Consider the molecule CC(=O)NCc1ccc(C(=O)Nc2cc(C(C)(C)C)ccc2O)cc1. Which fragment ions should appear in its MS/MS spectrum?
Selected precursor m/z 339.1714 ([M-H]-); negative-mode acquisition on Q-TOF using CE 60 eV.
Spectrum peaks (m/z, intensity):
[148.0756,3]
[158.0601,3]
[174.0558,100]
[175.0631,28]
[190.0874,16]
CCS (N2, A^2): 199.5
